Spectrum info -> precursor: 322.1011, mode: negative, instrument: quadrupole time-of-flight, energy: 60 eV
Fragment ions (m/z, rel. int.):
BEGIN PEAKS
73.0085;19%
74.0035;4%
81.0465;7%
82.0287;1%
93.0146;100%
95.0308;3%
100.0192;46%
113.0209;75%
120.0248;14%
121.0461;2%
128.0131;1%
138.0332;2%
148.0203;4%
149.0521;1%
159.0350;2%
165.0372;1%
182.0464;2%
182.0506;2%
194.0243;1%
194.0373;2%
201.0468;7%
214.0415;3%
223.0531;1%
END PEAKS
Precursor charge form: [M-H]-. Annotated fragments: 148.0203 C8H3FNO-; 120.0248 C7H3FN-; 113.0209 C6H3F2-; 93.0146 C6H2F-; 73.0085 C6H-. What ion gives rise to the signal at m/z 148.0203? C8H3FNO-. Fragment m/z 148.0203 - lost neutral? C7H11FN2O2. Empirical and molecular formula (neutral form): C15H15F2N3O3. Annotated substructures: carboxylic acid, amide, benzene ring, pyrazole, aryl fluoride. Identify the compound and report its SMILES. Cn1cc(C(=O)N(CCC(=O)O)Cc2cccc(F)c2F)cn1.
